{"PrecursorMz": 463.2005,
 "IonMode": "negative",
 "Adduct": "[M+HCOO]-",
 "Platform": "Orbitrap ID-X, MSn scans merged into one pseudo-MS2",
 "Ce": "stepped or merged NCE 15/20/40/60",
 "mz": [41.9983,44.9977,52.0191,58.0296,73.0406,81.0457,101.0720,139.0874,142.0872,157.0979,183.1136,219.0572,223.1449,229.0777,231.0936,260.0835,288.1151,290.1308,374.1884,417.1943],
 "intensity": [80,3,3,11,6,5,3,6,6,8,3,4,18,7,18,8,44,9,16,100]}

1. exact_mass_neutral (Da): 418.2016
2. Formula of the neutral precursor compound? C21H27FN4O4
3. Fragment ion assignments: 417.1943 C21H26FN4O4-; 374.1884 C20H25FN3O3-; 290.1308 C15H17FN3O2-; 288.1151 C15H15FN3O2-; 231.0936 C13H12FN2O-; 223.1449 C12H19N2O2-; 58.0296 C2H4NO-; 41.9983 CNO-
4. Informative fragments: 41.9983 = cyanate
5. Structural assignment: O=C(CN1CCC2(CC1)NC(=O)N(Cc1ccc(F)cc1)C2=O)NCC1CCCO1
